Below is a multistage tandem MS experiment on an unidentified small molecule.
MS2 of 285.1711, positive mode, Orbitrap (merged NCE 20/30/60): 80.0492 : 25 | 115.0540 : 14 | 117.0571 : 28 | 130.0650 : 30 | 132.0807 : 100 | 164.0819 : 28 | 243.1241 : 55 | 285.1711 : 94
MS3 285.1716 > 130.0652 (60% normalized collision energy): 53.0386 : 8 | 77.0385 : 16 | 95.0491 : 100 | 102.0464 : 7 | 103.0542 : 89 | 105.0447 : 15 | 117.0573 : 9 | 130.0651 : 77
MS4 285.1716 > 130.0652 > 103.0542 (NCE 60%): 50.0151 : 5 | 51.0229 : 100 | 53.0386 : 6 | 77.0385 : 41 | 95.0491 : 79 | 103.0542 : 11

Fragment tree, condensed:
C16H21N4O+ -(C7H13N3O)-> C9H8N+ -(CHN)-> C8H7+
ADDUCT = [M+H]+
FORMULA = C16H20N4O
SMILES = CC(C)Oc1nccnc1N1CCCC1c1cccnc1
